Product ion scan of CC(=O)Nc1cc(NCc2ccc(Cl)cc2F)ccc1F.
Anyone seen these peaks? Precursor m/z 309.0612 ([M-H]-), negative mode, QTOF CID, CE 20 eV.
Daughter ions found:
[128.991 491]
[146.049 532]
[159.055 54]
[267.034 267]
[269.049 394]
[289.055 629]
[309.061 999]
